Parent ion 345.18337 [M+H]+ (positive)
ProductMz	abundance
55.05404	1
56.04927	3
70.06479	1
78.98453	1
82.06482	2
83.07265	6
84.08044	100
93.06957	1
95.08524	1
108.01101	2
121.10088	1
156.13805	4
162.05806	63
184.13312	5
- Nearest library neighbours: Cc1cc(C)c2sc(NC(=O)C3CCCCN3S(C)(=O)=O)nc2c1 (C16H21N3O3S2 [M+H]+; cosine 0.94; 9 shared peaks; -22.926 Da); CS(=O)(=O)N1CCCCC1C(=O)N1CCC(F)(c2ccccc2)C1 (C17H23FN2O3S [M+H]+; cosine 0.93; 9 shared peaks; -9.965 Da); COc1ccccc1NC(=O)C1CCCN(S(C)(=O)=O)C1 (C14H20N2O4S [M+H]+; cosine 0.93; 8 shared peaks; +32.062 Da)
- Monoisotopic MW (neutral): 344.1770
- Anyone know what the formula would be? C16H28N2O4S
- Major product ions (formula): 184.13312 C10H18NO2+, 162.05806 C6H12NO2S+, 156.13805 C9H18NO+, 84.08044 C5H10N+, 83.07265 C5H9N+, 56.04927 C3H6N+
- Translate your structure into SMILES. C1COCCC1C1CCN(C(=O)C2CCCCN2S(C)(=O)=O)C1
- Name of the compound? 1-methanesulfonyl-2-[3-(oxan-4-yl)pyrrolidine-1-carbonyl]piperidine
- Which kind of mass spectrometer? Orbitrap ID-X
- Which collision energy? NCE 60%
